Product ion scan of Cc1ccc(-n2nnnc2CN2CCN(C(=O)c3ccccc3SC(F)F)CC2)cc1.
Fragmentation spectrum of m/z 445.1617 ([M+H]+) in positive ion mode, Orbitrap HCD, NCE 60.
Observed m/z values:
187.0032 100 C8H5F2OS+
137.0060 30 C7H5OS+
129.0825 6
166.9969 6 C8H4FOS+
145.0765 5
149.0890 5
102.0716 4
217.0807 3
139.0018 2
159.0080 2
109.0763 2 C6H9N2+
56.0495 2 C3H6N+
